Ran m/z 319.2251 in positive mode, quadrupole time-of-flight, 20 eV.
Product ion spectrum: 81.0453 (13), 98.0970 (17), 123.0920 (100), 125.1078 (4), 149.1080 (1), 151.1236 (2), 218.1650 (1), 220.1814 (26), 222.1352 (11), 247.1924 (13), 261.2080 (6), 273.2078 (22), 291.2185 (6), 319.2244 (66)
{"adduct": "[M+H]+", "precursor_ion": "C16H27N6O+", "fragments": "220.1814 C13H22N3+; 123.0920 C7H11N2+; 98.0970 C6H12N+", "formula": "C16H26N6O", "smiles": "n1c(CNC2CCCCC2n2cc(CO)nn2)ccn1C(C)C"}
